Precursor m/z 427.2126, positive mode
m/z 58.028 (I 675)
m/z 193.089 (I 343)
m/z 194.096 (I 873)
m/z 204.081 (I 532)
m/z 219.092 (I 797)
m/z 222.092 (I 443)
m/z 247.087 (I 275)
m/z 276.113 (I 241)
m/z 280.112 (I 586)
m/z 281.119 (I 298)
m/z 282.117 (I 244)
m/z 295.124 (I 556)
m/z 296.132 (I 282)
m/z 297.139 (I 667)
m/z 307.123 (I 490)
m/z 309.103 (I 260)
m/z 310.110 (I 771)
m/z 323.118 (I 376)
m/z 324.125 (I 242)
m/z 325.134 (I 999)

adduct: [M+H]+
candidate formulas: C26H26N4O2 (-0.6 ppm), C19H26N10S (-2.2 ppm), C17H32ClF5N2O2 (-4.5 ppm), C20H36F2O3S2 (-4.9 ppm); 59 CHNOPSFCl formulas within 5 ppm
formula: C26H26N4O2
precursor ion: C26H27N4O2+
class: Organoheterocyclic compounds > Indoles and derivatives > Indolecarboxylic acids and derivatives
smiles: CNC(=O)c1ccc2c(C(=Nc3cccc(CN(C)C)c3)c3ccccc3)c(O)[nH]c2c1
name: MEK inhibitor
instrument: Orbitrap ID-X
collision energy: 60% (normalized)
